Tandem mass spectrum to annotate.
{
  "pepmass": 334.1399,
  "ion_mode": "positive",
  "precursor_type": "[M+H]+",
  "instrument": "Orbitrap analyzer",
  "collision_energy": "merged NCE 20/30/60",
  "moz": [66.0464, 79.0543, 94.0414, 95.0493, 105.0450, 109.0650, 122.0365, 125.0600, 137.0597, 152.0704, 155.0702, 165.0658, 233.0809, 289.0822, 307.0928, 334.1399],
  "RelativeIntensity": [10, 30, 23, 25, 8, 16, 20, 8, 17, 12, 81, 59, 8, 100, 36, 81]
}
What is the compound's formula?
C16H19N3O5
Candidate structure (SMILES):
CCNC(=O)c1nn(-c2ccc(OC)c(OC)c2)c(OC)cc1=O
What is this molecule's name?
1-(3,4-DIMETHOXYPHENYL)-N-ETHYL-6-METHOXY-4-OXO-1,4-DIHYDROPYRIDAZINE-3-CARBOXAMIDE
